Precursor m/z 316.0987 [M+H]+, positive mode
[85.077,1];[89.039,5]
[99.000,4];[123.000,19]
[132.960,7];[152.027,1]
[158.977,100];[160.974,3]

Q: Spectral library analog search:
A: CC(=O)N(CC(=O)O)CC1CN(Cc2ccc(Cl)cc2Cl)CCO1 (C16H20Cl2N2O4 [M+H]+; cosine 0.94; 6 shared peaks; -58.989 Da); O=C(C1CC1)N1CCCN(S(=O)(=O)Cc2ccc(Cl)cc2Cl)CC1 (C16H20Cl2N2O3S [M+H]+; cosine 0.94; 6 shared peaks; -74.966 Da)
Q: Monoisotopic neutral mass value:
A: 315.0905
Q: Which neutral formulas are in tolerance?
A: C14H19Cl2N3O (+2.9 ppm), C12H14F5NO3 (+6.5 ppm), C7H16Cl2FN9 (+7.8 ppm); 53 CHNOPSFCl formulas within 10 ppm
Q: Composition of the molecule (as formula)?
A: C14H19Cl2N3O
Q: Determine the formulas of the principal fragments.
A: 158.977 C7H5Cl2+, 123.000 C7H4Cl+, 89.039 C7H5+
Q: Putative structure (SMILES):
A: C1CN(Cc2ccc(Cl)c(Cl)c2)CCN1C(=O)NCC
Q: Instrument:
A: Bruker timsTOF Pro 2
Q: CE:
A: 60 eV
Q: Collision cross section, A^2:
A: 172.5
